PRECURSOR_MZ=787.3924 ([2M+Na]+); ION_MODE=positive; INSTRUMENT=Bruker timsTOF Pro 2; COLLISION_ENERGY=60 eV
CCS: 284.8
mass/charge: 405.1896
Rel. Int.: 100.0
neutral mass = 382.2005
formula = C21H26N4O3
precursor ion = C42H52N8NaO6+
